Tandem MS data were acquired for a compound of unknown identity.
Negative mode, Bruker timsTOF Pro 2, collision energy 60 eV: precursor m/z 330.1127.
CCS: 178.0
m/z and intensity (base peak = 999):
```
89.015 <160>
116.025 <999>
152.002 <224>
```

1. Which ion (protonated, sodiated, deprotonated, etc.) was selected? [M-H]-
2. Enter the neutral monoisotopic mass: 331.1200
3. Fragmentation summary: 152.002 C6H3ClN3-; 116.025 C6H2N3-; 89.015 C5HN2-
4. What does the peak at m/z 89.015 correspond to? C5HN2-
5. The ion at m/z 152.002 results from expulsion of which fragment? C10H14N2O
6. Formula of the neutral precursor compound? C16H18ClN5O
7. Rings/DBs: 10
8. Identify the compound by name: rac-5-chloro-6-({[(2R,3S)-2-(1-ethyl-1H-pyrazol-4-yl)oxolan-3-yl]methyl}amino)pyridine-3-carbonitrile
9. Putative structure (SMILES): CCn1cc(C2OCCC2CNc2ncc(C#N)cc2Cl)cn1
